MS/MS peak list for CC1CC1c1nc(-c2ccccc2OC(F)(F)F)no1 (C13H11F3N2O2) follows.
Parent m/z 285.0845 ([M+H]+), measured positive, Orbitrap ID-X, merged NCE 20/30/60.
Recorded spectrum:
83.049 100, 55.054 48 C4H7+, 285.084 8 C13H12F3N2O2+, 265.079 7 C13H11F2N2O2+, 55.018 4, 53.038 3 C4H5+
